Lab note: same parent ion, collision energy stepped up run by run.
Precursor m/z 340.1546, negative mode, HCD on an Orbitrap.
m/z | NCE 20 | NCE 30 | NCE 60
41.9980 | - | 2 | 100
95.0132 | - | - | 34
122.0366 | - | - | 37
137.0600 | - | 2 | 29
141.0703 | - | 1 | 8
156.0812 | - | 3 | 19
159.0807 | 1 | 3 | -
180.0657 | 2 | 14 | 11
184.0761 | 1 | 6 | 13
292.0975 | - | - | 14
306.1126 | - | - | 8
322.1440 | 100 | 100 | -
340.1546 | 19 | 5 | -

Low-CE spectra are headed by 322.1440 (C20H20NO3-); high-CE spectra are headed by 41.9980 (CNO-).
ADDUCT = [M-H]-
FRAGMENTS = 322.1440 C20H20NO3-, 292.0975 C18H14NO3-, 184.0761 C12H10NO-, 180.0657 C9H10NO3-, 156.0812 C11H10N-, 137.0600 C8H9O2-, 122.0366 C7H6O2-, 95.0132 C5H3O2-
FORMULA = C20H23NO4
SMILES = COc1cc(OC)cc(C(=O)NCC2(O)CCc3ccccc3C2)c1
